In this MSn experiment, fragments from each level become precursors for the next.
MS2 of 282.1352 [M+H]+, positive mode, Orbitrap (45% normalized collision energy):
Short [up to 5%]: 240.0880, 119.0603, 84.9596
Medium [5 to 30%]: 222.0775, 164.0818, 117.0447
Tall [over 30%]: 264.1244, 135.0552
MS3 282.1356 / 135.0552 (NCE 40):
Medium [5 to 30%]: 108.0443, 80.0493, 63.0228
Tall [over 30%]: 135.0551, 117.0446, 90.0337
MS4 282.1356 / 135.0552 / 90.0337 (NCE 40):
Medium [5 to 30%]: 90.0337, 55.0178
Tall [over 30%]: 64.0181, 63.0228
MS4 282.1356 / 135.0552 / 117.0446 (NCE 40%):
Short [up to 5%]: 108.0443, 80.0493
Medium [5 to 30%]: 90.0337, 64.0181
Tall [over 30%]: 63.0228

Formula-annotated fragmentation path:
C15H16N5O+, minus C8H9N3 gives C7H7N2O+, minus CH3NO gives C6H4N+
C15H16N5O+, minus C8H9N3 gives C7H7N2O+, minus H2O gives C7H5N2+
Proposed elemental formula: C15H15N5O. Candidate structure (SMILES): Cc1nc(C(=O)Nc2cc3n(n2)CCCC3)ccc1C#N.
